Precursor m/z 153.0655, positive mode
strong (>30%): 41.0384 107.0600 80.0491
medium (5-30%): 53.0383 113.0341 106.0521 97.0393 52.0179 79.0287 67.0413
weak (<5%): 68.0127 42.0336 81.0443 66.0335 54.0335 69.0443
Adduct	[M+H]+
Neutral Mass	152.0586
Formula	C7H8N2O2
Groups	carboxylic acid; imidazole
Smiles	C=CCn1ccnc1C(=O)O
Instrument	Orbitrap ID-X
Collision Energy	60% (normalized)
